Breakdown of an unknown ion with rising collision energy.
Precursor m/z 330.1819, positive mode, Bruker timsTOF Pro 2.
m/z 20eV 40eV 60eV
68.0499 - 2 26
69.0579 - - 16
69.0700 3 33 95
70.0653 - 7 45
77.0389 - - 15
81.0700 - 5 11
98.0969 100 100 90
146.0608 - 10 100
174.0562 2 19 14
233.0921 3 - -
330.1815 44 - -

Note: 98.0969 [C6H12N+] is the top peak at low CE, replaced by 146.0608 [C9H8NO+] once the energy is high.
adduct	[M+H]+
fragments	174.0562 C10H8NO2+, 146.0608 C9H8NO+, 98.0969 C6H12N+, 81.0700 C6H9+, 77.0389 C6H5+, 70.0653 C4H8N+, 69.0700 C5H9+, 69.0579 C4H7N+
formula	C18H23N3O3
smiles	COc1ccc(-c2cc(C(=O)N(C)C3CCNCC3C)on2)cc1
name	3-(4-methoxyphenyl)-N-methyl-N-(3-methylpiperidin-4-yl)-1,2-oxazole-5-carboxamide
